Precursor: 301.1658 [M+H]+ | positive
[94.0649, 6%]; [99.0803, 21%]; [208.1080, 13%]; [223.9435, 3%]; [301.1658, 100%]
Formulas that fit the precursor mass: C16H20N4O2 (-0.3 ppm), C11H23F3N4S (-3.4 ppm), C9H17FN10O (+4.8 ppm); 15 CHNOPSFCl formulas within 5 ppm. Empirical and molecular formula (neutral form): C16H20N4O2. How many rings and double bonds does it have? 9. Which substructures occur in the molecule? urea, benzene ring, pyrazole. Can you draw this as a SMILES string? O=C(Nc1ccccc1)Nc1cnn(CC2CCOCC2)c1. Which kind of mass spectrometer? Orbitrap ID-X. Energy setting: 15% (normalized).
